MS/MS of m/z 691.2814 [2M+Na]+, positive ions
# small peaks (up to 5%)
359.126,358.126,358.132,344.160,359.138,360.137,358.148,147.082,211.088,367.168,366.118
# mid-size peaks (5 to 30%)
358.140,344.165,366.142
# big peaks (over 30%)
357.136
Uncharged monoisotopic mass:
334.1463
Empirical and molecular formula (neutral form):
C16H22N4O2S
Precursor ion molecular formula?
C32H44N8NaO4S2+
Which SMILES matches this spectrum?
CCN(CC)C(=O)c1sc(-c2c(C)c(C)nn(C)c2=O)nc1C
Which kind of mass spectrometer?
Bruker timsTOF Pro 2
Energy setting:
40 eV
CCS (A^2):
252.9
